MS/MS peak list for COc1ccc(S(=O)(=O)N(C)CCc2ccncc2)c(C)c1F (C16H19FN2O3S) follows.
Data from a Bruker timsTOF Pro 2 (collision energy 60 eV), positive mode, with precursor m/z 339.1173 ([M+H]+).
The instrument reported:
mz,intensity,formula
139.056,100,C8H8FO+
109.046,76,C7H6F+
96.038,46,C6H5F+
124.033,42,C7H5FO+
155.051,28,
91.055,19,
83.030,17,
77.040,14,
105.035,14,
106.066,11,
95.030,7,C6H4F+
107.030,4,C7H4F+
123.025,3,C7H4FO+
